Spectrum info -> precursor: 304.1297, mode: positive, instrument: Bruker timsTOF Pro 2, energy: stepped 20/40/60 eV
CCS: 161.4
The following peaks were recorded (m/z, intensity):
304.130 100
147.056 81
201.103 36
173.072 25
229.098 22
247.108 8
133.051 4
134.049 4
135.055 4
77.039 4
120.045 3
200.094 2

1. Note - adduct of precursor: [M+H]+
2. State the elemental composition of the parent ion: C15H18N3O4+
3. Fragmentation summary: 247.108 C13H15N2O3+; 229.098 C13H13N2O2+; 201.103 C12H13N2O+; 173.072 C10H9N2O+; 147.056 C8H7N2O+; 135.055 C7H7N2O+; 134.049 C7H6N2O+; 77.039 C6H5+
4. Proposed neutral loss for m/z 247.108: C2H3NO
5. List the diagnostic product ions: 77.039 = phenyl
6. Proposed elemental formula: C15H17N3O4
7. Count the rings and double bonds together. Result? 9
8. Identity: carbamoylmethyl 1-(1,3-benzoxazol-2-yl)piperidine-4-carboxylate
9. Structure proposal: NC(=O)COC(=O)C1CCN(c2nc3ccccc3o2)CC1
